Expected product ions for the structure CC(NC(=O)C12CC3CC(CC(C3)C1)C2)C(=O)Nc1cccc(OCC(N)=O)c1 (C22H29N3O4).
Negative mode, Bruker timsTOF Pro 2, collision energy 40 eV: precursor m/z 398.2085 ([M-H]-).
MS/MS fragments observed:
INTENSE: m/z 107.0618, 165.0667 [C8H9N2O2-], 232.1350 [C14H18NO2-], 398.2104 [C22H28N3O4-]
MODERATE: m/z 108.0481, 134.0242 [C7H4NO2-], 340.2050 [C20H26N3O2-], 341.1880 [C20H25N2O3-]
